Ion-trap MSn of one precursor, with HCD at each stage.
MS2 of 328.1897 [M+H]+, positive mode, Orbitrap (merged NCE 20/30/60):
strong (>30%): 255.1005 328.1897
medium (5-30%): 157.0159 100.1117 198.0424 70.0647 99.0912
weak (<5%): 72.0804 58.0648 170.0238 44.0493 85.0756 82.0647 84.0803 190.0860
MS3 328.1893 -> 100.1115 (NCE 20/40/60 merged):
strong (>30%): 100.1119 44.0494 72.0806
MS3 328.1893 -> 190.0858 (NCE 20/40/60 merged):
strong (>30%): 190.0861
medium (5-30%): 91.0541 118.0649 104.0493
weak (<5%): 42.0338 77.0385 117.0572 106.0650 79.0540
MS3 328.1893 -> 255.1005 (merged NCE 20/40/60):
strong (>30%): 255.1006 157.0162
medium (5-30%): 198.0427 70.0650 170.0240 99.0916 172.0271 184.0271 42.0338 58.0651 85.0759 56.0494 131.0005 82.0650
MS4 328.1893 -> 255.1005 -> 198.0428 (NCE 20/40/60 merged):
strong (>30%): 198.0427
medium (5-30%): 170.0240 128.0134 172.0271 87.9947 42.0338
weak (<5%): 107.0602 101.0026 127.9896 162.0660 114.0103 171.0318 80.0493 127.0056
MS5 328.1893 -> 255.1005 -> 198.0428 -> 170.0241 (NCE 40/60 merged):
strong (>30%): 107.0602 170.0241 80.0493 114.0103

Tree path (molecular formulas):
C15H27ClN5O+ -(C9H13ClN4O)-> C6H14N+
C15H27ClN5O+ -(C4H11N)-> C11H16ClN4O+ -(C3H7N)-> C8H9ClN3O+ -(CH2N)-> C7H7ClN2O+
Q: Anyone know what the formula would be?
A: C15H26ClN5O
Q: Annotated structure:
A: CCN(CC)CCn1ncc(N2CCN(C)CC2)c(Cl)c1=O
Q: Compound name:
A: 4-chloro-2-[2-(diethylamino)ethyl]-5-(4-methyl-1-piperazinyl)-3(2H)-pyridazinone
